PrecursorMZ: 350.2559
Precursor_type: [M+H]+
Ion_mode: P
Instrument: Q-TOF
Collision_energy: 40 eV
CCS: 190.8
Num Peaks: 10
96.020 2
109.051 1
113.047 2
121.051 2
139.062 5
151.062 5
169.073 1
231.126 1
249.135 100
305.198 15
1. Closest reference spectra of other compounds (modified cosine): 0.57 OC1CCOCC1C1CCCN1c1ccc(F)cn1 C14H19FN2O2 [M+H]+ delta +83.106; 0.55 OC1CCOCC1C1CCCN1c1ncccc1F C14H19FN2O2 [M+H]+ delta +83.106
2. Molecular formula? C18H31N5O2
3. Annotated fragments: 305.198 C16H25N4O2+; 249.135 C12H17N4O2+; 151.062 C6H7N4O+
4. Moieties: amide, tertiary amine, morpholine
5. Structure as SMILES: CN(C)CC1COC2(CCCC2)CN1C(=O)c1ncn(C(C)(C)C)n1
